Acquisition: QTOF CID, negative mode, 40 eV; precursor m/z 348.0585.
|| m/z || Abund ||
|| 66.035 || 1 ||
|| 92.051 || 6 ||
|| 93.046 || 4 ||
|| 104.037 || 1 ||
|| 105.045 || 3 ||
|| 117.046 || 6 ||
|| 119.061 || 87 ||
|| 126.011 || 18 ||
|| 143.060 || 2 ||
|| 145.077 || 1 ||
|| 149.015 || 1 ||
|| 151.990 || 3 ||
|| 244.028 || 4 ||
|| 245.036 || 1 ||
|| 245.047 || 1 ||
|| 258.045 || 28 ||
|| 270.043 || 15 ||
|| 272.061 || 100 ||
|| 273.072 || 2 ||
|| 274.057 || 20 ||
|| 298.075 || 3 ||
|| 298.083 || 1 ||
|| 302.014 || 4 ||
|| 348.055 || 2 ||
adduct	[M-H]-
formula	C16H16ClN3O2S
fragments	302.014 C14H9ClN3OS-; 272.061 C14H11ClN3O-; 270.043 C14H9ClN3O-; 258.045 C13H9ClN3O-; 126.011 C6H5ClN-; 119.061 C7H7N2-; 117.046 C7H5N2-; 92.051 C6H6N-
groups	amide; benzene ring; pyridine; aryl chloride
smiles	O=C(Nc1cccc(Cl)c1)c1ccc(N2CCS(=O)CC2)nc1
